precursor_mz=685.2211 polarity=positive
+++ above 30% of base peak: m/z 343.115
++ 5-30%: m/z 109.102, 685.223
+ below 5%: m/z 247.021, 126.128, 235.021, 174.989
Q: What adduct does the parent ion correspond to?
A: [2M+H]+
Q: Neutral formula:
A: C15H22N2O3S2
Q: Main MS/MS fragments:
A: 126.128 C8H16N+; 109.102 C8H13+
Q: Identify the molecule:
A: 1-[(5-methanesulfonylthiophen-2-yl)methyl]-3-({spiro[2.4]heptan-4-yl}methyl)urea
Q: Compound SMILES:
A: CS(=O)(=O)c1ccc(CNC(=O)NCC2CCCC23CC3)s1
Q: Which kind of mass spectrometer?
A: Bruker timsTOF Pro 2
Q: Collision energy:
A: stepped 20/40/60 eV
Q: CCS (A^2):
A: 244.7
